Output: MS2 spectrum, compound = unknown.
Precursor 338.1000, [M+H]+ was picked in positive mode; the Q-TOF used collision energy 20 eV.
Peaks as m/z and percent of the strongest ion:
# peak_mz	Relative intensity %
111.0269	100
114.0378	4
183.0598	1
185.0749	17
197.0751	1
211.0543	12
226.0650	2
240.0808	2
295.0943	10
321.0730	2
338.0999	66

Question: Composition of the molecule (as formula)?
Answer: C15H19N3O2S2
Question: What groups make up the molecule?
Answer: urea, morpholine, thiophene, thiazole
Question: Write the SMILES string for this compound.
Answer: Cc1csc(C2CN(C(=O)NCc3cscc3C)CCO2)n1
